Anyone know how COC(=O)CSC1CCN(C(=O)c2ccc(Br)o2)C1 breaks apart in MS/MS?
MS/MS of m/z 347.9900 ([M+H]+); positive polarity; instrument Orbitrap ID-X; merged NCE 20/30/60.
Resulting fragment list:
- over 30%: 172.923 [C5H2BrO2+] 241.981 [C9H9BrNO2+]
- 5 to 30%: 65.038 99.026 [C5H7S+] 159.047 [C7H11O2S+] 162.055 [C9H8NO2+] 315.964 [C11H11BrNO3S+] 347.990 [C12H15BrNO4S+]
